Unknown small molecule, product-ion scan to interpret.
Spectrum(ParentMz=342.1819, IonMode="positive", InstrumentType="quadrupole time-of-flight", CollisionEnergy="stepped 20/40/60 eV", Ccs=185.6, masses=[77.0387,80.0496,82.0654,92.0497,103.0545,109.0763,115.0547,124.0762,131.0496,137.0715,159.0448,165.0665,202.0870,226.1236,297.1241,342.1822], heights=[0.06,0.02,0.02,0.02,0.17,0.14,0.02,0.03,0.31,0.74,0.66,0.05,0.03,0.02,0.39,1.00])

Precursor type [M+H]+; M(neutral) = 342.1819 - 1.0073 = 341.1746 Da.
42 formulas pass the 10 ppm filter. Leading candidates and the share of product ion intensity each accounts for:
C19H23N3O3 +2.0 ppm, 100%
C14H24ClN7O +4.5 ppm, 98%
C13H24N7O2P +5.0 ppm, 100%
C12H20FN9O2 +6.5 ppm, 85%
Tie-break: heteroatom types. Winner C19H23N3O3 (+2.0 ppm, RDBE 10); runner-up C13H24N7O2P needs more element kinds.
Main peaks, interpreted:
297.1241 C17H17N2O3+, loss of dimethylamine or ethylamine (C2H7N)
165.0665 C8H9N2O2+, loss of C11H15NO
159.0448 C10H7O2+, loss of C9H17N3O
137.0715 C7H9N2O+, loss of C12H15NO2
131.0496 C9H7O+, loss of C10H17N3O2
124.0762 C7H10NO+, loss of C12H14N2O2
109.0763 C6H9N2+, loss of C13H15NO3
103.0545 C8H7+, loss of C11H17N3O3
77.0387 C6H5+, loss of C13H19N3O3; phenyl
The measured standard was (4aR,7aS)-1-{3-[(dimethylamino)methyl]-1-benzofuran-2-carbonyl}-octahydro-1H-pyrrolo[3,4-b]pyridin-5-one (C19H23N3O3), SMILES C12CCCN(C(=O)c3oc4ccccc4c3CN(C)C)C1CNC2=O.
